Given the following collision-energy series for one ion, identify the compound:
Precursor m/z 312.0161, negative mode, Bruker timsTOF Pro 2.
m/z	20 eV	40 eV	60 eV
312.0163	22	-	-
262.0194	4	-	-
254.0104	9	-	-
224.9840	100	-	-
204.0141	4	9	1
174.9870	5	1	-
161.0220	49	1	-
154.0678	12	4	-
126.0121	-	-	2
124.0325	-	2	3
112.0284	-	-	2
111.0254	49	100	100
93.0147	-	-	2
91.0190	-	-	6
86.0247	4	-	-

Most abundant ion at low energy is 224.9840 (C7H4F3O3S-); at high energy it is 111.0254 (C6H4FO-).
{"adduct": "[M-H]-", "formula": "C10H10F3NO5S", "smiles": "CN(CC(=O)O)S(=O)(=O)c1cc(F)ccc1OC(F)F"}
